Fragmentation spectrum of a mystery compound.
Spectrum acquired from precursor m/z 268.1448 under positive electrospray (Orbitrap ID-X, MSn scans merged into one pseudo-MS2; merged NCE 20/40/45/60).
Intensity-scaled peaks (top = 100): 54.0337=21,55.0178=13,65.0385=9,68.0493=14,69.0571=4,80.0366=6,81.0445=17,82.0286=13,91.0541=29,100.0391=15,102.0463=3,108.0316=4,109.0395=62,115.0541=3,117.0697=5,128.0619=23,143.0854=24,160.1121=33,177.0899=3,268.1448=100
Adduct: [M+H]+
Neutral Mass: 267.1372
Formula: C16H17N3O
Smiles: O=C(c1ccnnc1)N1CCC(Cc2ccccc2)C1
